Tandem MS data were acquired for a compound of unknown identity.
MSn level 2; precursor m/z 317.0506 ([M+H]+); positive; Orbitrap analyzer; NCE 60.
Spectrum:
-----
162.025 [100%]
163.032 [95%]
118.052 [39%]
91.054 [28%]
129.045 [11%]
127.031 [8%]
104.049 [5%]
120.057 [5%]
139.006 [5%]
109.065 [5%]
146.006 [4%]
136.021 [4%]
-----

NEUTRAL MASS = 316.0437
PRECURSOR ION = C16H14ClN2OS+
FRAGMENTS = 163.032 C8H7N2S+; 162.025 C8H6N2S+; 129.045 C8H5N2+; 127.031 C7H8Cl+; 91.054 C7H7+
FORMULA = C16H13ClN2OS
RDBE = 11
GROUPS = thioether, benzene ring, pyrimidine, aryl chloride
SMILES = Clc1ccc(OCCSc2ncnc3ccccc23)cc1
